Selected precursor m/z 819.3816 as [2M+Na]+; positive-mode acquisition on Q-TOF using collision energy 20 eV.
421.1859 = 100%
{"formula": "C21H26N4O4", "precursor_ion": "C42H52N8NaO8+"}
